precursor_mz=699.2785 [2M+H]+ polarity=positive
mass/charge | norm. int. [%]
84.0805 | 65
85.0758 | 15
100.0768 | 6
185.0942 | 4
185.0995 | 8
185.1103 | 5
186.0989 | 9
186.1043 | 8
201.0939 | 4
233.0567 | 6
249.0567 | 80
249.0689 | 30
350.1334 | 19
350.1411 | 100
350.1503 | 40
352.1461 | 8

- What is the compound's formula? C18H23NO4S
- functional_groups: sulfonamide; benzene ring
- What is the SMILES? C(NS(=O)(=O)c1ccc2cc(OCCC)ccc2c1)C1CCCO1
- Identity: N-[(oxolan-2-yl)methyl]-6-propoxynaphthalene-2-sulfonamide
- Which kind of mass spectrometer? Bruker timsTOF Pro 2
- Energy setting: 40 eV
- Collision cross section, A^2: 268.6
